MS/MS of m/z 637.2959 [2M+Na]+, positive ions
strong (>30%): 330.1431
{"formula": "C15H21N3O4", "instrument": "Bruker timsTOF Pro 2", "collision_energy": "60 eV", "ccs": "263.7"}
